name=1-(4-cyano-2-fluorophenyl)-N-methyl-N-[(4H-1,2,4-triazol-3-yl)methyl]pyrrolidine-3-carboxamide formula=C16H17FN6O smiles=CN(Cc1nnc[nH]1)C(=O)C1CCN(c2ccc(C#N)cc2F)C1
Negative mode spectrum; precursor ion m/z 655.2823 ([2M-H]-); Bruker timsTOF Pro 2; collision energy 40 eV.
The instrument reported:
strong (>30%): 327.1378
medium (5-30%): 135.0359 191.0934 246.1045
weak (<5%): 111.0682
CCS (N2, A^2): 247.9
